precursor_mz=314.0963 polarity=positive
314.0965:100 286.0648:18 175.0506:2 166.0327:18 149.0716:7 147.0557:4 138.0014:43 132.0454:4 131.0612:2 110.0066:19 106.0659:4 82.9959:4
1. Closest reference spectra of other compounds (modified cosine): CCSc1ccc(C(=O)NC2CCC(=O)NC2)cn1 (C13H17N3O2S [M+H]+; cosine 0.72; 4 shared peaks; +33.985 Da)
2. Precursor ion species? [M+H]+
3. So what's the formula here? C16H15N3O2S
4. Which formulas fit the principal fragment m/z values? 286.0648 C14H12N3O2S+, 166.0327 C8H8NOS+, 149.0716 C8H9N2O+, 147.0557 C8H7N2O+, 138.0014 C6H4NOS+, 132.0454 C8H6NO+, 110.0066 C5H4NS+, 106.0659 C7H8N+
5. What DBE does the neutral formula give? 11
6. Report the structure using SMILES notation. CCSc1ccc(C(=O)Nc2ccc3c(c2)C(=O)NC3)cn1
7. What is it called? 6-(ethylsulfanyl)-N-(3-oxo-2,3-dihydro-1H-isoindol-5-yl)pyridine-3-carboxamide
8. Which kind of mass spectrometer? Bruker timsTOF Pro 2
9. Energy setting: stepped 20/40/60 eV
10. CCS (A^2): 177.8
